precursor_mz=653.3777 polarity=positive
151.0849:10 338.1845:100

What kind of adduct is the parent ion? [2M+Na]+
Monoisotopic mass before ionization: 315.1947
Formula: C18H25N3O2
Note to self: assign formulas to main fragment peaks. 338.1845 C18H25N3NaO2+; 151.0849 C6H12N2NaO+
Any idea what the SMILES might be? N1(C(=O)NC(C)c2ccc3c(c2)CCC3)CCC(C(N)=O)CC1
Which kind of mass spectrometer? Bruker timsTOF Pro 2
Energy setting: 60 eV
Collision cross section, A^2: 246.5
